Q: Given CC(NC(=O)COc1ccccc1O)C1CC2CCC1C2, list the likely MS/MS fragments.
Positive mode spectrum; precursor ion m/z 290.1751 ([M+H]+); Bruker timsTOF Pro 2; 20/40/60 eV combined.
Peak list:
> 67.0547  16 <C5H7+>
> 77.0389  25 <C6H5+>
> 79.0546  24 <C6H7+>
> 81.0702  100 <C6H9+>
> 93.0338  4 <C6H5O+>
> 95.0496  43 <C6H7O+>
> 107.0494  3 <C7H7O+>
> 123.0445  23 <C7H7O2+>
> 123.1171  33 <C9H15+>
> 151.0392  6 <C8H7O3+>
> 168.0660  78 <C8H10NO3+>
> 290.1752  100 <C17H24NO3+>
